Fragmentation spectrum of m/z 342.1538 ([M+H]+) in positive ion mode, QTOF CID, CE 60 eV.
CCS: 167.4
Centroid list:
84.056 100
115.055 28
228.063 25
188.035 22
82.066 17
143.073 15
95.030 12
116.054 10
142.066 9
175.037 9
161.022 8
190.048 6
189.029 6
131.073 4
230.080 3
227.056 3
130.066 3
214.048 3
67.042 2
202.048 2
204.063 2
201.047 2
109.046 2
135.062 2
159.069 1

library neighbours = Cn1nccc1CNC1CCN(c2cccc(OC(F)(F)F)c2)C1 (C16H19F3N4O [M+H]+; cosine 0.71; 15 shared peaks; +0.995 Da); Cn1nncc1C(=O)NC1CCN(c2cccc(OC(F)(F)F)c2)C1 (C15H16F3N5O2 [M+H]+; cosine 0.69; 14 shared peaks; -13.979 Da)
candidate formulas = C10H24N5O6P (+0.3 ppm), C7H20ClF4N9 (-0.3 ppm), C15H18F3N5O (+0.5 ppm), C12H19F4N5O2 (-2.8 ppm), C9H20F5N5O3 (-6.2 ppm); 45 CHNOPSFCl formulas within 10 ppm
formula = C15H18F3N5O
rdbe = 8
groups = secondary amine, aniline nitrogen, benzene ring, pyrrolidine, trifluoromethyl
smiles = Cn1nncc1CNC1CCN(c2cccc(OC(F)(F)F)c2)C1
